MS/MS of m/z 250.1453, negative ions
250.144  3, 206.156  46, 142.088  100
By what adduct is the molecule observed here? [M-H]-
Which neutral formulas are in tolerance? C14H21NO3 (+1.7 ppm), C11H22FNO4 (-2.8 ppm), C8H22N5O2P (+5.8 ppm), C7H18FN7O2 (+7.9 ppm), C12H18FN5 (-8.2 ppm); 8 CHNOPSFCl formulas within 10 ppm
Which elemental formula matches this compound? C14H21NO3
What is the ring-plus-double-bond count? 5
What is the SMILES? O=C(O)CC1CCCCN1C(=O)CC1C=CCC1
Which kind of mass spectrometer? Bruker timsTOF Pro 2
CE: stepped 20/40 eV
CCS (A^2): 166.3
